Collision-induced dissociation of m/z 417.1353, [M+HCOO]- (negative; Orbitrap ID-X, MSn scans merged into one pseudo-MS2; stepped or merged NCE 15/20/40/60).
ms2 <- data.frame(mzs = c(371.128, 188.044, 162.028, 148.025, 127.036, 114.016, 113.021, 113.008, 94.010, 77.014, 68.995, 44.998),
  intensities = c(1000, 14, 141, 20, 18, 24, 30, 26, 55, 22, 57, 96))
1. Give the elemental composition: C17H17F5N4
2. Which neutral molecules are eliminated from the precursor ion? CH2O2 (formic acid from the adduct) to 371.128
3. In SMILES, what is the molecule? Fc1ccc(CN2CCC(Nc3ccc(C(F)(F)F)nn3)CC2)cc1F
